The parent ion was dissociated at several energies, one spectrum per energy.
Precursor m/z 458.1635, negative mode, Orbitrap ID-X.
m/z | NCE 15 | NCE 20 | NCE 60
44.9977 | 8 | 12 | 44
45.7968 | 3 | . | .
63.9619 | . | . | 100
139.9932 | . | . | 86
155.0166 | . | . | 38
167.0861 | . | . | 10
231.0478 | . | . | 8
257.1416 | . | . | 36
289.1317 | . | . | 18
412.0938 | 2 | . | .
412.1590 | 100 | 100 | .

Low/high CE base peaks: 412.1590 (C23H26NO4S-) / 63.9619 (O2S-).
1. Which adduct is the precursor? [M+HCOO]-
2. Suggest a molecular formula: C23H27NO4S
3. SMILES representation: c1(CS(=O)(=O)c2cccc(C(=O)NCC3(C)CCOC3C3CC3)c2)ccccc1
